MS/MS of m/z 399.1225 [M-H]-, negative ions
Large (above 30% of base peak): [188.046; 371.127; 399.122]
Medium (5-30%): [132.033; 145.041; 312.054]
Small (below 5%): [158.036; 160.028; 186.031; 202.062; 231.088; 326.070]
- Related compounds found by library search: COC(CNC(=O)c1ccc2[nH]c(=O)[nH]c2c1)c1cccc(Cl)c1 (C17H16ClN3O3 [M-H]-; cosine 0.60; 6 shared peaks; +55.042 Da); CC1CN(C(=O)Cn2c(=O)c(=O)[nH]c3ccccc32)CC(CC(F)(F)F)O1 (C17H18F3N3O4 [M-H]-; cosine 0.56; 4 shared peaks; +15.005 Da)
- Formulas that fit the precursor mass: C15H22Cl2N8O (+1.0 ppm), C20H21ClN4O3 (-1.1 ppm), C10H24ClF3N6O3S (+6.6 ppm), C16H16F4N6O2 (+6.7 ppm), C15H18F6N4O2 (-9.0 ppm); 164 CHNOPSFCl formulas within 10 ppm
- Based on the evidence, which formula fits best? C20H21ClN4O3
- Write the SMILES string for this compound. CN(C)CCN(Cc1ccc(Cl)cc1)C(=O)c1ccc2[nH]c(=O)c(=O)[nH]c2c1
- MS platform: Bruker timsTOF Pro 2
- Which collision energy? stepped 20/40/60 eV
- Collision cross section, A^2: 259.8
